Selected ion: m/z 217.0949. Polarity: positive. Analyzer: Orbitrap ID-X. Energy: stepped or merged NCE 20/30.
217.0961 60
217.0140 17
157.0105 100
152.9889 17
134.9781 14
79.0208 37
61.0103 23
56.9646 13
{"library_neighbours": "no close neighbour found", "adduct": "[M+Na]+", "candidate_formulas": "C10H14N2O2 (+0.8 ppm)", "formula": "C10H14N2O2"}
